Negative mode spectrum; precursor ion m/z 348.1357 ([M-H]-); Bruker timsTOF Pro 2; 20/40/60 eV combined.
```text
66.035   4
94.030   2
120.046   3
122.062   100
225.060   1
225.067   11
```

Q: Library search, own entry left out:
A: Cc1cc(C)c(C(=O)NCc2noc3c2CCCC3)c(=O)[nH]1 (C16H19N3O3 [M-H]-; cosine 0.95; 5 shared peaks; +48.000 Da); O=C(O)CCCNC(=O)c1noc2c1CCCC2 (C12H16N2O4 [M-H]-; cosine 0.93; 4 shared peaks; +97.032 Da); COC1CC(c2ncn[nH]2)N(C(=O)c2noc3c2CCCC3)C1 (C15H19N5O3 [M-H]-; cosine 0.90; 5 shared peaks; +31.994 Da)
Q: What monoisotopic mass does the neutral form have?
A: 349.1426
Q: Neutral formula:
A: C20H19N3O3
Q: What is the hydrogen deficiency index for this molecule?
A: 13
Q: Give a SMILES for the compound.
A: O=C(CNC(=O)c1noc2c1CCCC2)Nc1cccc2ccccc12
Q: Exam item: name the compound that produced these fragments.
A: N-(naphthalen-1-yl)-2-[(4,5,6,7-tetrahydro-1,2-benzoxazol-3-yl)formamido]acetamide
